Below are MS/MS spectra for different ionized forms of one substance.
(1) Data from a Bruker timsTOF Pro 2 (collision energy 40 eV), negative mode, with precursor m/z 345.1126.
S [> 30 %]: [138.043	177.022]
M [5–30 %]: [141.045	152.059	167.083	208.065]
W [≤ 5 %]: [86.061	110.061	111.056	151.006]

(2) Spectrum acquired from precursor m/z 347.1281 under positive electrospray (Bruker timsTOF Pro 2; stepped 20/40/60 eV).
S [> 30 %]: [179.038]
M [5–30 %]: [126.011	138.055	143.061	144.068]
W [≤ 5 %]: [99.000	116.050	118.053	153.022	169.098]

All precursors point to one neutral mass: 346.1199 from 345.1126 as [M-H]-; 346.1208 from 347.1281 as [M+H]+.
Give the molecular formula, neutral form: C17H19ClN4O2. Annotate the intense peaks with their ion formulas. from the [M+H]+ precursor, 179.038 C9H8ClN2+, 169.098 C8H13N2O2+, 144.068 C9H8N2+, 143.061 C9H7N2+, 138.055 C7H8NO2+. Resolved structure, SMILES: CC(c1nc2cc(Cl)ccc2[nH]1)N(C)C(=O)c1nc(CC)oc1C. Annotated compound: N-[1-(5-chloro-1H-1,3-benzodiazol-2-yl)ethyl]-2-ethyl-N,5-dimethyl-1,3-oxazole-4-carboxamide.
